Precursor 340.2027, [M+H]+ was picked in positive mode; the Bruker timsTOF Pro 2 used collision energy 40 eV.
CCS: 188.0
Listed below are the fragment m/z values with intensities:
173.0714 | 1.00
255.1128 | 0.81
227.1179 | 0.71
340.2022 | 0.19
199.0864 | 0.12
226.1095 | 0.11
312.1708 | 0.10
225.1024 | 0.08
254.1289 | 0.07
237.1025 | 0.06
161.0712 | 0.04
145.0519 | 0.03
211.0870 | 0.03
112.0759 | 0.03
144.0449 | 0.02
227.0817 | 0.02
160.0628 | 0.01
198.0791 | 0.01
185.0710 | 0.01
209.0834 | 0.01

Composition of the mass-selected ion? C20H26N3O2+
Which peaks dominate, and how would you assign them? 255.1128 C15H15N2O2+; 227.1179 C14H15N2O+; 173.0714 C10H9N2O+
Interpret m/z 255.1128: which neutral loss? C5H11N
Determine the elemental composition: C20H25N3O2
What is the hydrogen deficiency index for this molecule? 10
Substructures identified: amide; phenol; aniline nitrogen; benzene ring; pyridine; piperidine
Assigned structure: O=C(NCC1CCC1)C1CCN(c2ccc3cccc(O)c3n2)CC1
What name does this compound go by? N-(cyclobutylmethyl)-1-(8-hydroxyquinolin-2-yl)piperidine-4-carboxamide
